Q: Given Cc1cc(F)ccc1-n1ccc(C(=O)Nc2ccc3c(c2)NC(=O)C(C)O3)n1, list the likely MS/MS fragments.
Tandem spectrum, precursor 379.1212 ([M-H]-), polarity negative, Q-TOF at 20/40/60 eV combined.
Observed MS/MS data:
large, above 30% of base peak: [379.1213 [C20H16FN4O3-] / 175.0682 [C10H8FN2-]]
medium, 5-30%: [134.0414 / 323.0958 [C17H12FN4O2-] / 148.0579 / 203.0459 [C10H7N2O3-]]
small, below 5%: [336.1171 [C19H15FN3O2-] / 351.1257 [C19H16FN4O2-] / 124.0567]
Ion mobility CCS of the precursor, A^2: 200.7
